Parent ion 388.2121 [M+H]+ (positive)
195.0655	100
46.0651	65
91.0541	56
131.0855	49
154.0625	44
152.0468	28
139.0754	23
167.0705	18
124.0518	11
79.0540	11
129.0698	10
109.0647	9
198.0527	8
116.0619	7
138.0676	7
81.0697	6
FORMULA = C22H29NO5
FRAGMENTS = 195.0655 C10H11O4+; 154.0625 C8H10O3+; 131.0855 C10H11+; 91.0541 C7H7+; 46.0651 C2H8N+
CLASS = Benzene and substituted derivatives / Benzoic acids and derivatives
SMILES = CCC(COC(=O)c1cc(OC)c(OC)c(OC)c1)(c1ccccc1)N(C)C
INSTRUMENT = Orbitrap ID-X
COLLISION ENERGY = NCE 60
